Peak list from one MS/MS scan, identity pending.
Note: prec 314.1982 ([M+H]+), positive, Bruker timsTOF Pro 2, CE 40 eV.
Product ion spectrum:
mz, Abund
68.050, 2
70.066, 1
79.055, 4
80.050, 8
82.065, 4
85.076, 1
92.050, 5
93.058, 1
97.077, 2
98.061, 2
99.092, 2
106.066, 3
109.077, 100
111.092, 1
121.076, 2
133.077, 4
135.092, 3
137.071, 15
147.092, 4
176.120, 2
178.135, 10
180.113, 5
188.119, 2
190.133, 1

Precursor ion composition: C17H24N5O+. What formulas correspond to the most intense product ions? 180.113 C9H14N3O+; 178.135 C10H16N3+; 147.092 C9H11N2+; 137.071 C7H9N2O+; 109.077 C6H9N2+; 92.050 C6H6N+; 82.065 C5H8N+; 80.050 C5H6N+. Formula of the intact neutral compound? C17H23N5O. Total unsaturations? 9. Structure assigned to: 2-(3,5-dimethyl-1H-pyrazol-1-yl)-1-{4-[(pyridin-4-yl)methyl]piperazin-1-yl}ethan-1-one. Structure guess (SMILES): Cc1cc(C)n(CC(=O)N2CCN(Cc3ccncc3)CC2)n1.
